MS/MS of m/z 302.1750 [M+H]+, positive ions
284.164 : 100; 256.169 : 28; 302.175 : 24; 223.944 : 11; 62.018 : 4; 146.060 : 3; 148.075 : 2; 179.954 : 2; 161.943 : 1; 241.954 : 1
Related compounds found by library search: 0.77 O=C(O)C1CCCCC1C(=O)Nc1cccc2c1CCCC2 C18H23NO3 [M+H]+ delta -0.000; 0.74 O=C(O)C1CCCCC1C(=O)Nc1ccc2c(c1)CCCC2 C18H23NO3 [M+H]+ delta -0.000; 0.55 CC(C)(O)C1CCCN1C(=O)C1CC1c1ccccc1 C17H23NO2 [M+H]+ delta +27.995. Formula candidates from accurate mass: C18H23NO3 (-0.2 ppm), C8H21F2N7O3 (+1.1 ppm), C13H24ClN5O (+2.6 ppm), C15H24FNO4 (-4.0 ppm); 12 CHNOPSFCl formulas within 5 ppm. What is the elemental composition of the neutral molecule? C18H23NO3. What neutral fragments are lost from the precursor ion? H2O (water) to 284.164; CH2O2 (formic acid (or H2O + CO)) to 256.169. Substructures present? carboxylic acid; amide; benzene ring. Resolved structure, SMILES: C(=O)(C1CCC(C)(C(=O)O)C1(C)C)N1CCc2ccccc21. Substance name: 3-(2,3-dihydro-1H-indol-1-ylcarbonyl)-1,2,2-trimethylcyclopentanecarboxylic acid. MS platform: Orbitrap ID-X. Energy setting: 20% (normalized).
